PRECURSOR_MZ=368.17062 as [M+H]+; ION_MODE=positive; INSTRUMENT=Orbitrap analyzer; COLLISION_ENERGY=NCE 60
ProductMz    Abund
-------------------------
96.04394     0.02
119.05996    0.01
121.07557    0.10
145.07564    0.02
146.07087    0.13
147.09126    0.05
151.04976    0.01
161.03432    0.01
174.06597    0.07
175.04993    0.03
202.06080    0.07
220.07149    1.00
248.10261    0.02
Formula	C19H21N5O3
Fragments	220.07149 C10H10N3O3+, 202.06080 C10H8N3O2+, 174.06597 C9H8N3O+, 146.07087 C8H8N3+, 121.07557 C7H9N2+
Rdbe	12
Name	ETHYL 6-METHYL-4-[4-(PYRIDIN-2-YL)PIPERAZIN-1-YL]FURO[2,3-D]PYRIMIDINE-5-CARBOXYLATE
Smiles	CCOC(=O)c1c(C)oc2ncnc(N3CCN(c4ccccn4)CC3)c12
